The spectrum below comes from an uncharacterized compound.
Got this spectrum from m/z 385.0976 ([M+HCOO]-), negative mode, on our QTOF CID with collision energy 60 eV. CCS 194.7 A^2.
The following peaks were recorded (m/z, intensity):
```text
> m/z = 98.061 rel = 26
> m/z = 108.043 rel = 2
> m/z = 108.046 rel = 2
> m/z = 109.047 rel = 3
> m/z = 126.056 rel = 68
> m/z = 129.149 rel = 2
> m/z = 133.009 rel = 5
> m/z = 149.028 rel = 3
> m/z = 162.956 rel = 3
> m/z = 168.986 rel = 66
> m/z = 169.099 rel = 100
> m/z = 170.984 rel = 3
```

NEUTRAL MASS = 340.0990
FRAGMENTS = 169.099 C8H13N2O2-; 126.056 C6H8NO2-; 98.061 C5H8NO-
FORMULA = C16H18ClFN2O3
SMILES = NC(=O)C12CCOCC1CN(C(=O)Cc1ccc(F)cc1Cl)C2
NAME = (3aR,7aR)-2-[2-(2-chloro-4-fluorophenyl)acetyl]-octahydropyrano[3,4-c]pyrrole-7a-carboxamide
